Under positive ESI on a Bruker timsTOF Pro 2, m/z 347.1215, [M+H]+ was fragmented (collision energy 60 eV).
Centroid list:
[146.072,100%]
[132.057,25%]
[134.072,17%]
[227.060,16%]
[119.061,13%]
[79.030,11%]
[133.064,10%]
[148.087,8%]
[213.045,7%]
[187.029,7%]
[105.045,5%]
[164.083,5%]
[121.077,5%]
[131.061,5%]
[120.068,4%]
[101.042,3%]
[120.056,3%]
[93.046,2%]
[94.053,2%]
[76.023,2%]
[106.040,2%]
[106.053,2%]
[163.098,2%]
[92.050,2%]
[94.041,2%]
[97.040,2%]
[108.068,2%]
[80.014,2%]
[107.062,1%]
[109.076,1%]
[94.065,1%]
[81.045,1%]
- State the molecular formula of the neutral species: C13H22N4O3S2
- Proper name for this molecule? N-(cyclopropylmethyl)-6-{[2-hydroxy-2-methyl-3-(methylsulfanyl)propyl]amino}pyridazine-3-sulfonamide
- SMILES: CSCC(C)(O)CNc1ccc(S(=O)(=O)NCC2CC2)nn1
